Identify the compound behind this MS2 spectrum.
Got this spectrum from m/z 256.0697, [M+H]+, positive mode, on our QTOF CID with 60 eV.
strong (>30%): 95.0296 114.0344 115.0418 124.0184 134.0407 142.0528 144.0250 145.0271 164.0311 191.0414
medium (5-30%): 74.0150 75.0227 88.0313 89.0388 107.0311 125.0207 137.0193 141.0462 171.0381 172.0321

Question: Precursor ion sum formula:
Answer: C11H9F3N3O+
Question: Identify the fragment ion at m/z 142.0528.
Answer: C9H6N2+
Question: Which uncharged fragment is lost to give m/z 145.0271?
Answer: C4H5N3O
Question: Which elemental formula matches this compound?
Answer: C11H8F3N3O
Question: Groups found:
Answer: amide; benzene ring; pyrazole; trifluoromethyl
Question: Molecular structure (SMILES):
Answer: NC(=O)c1ccn(-c2cccc(C(F)(F)F)c2)n1
